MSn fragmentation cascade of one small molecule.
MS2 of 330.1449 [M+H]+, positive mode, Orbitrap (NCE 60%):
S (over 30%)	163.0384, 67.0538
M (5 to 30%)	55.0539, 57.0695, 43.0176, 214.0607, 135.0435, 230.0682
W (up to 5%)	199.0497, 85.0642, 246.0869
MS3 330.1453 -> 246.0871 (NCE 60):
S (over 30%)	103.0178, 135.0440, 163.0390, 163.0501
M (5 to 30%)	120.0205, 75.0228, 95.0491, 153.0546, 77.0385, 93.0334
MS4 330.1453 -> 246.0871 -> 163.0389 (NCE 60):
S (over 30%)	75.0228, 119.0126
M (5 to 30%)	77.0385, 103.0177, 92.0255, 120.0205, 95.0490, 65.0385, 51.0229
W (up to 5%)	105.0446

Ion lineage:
C17H20N3O4+ -(C5H8O)-> C12H12N3O3+ -(C3H5N3)-> C9H7O3+
FORMULA	C17H19N3O4
SMILES	COC(=O)c1ccc(C(=O)Nc2cnn(C3CCOCC3)c2)cc1
